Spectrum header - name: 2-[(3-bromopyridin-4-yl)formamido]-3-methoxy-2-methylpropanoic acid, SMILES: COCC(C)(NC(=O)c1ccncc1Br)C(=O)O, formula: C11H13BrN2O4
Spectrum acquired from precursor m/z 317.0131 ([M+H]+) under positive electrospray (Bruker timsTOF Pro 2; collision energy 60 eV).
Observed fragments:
mz  intensity  annotation
156.9527  100  C5H4BrN+
78.0349  45  C5H4N+
157.9603  35  C5H5BrN+
79.0426  32  C5H5N+
133.0766  21
93.0577  19
171.9760  17
170.9684  17
131.0611  11
92.0501  9
186.9631  8
108.0451  5  C6H6NO+
119.0607  5
182.9556  4  C6H4BrN2+
173.9556  4
118.0534  3
107.0371  3  C6H5NO+
94.0533  3  C5H6N2+
155.9455  3  C5H3BrN+
184.9488  3  C6H4BrNO+
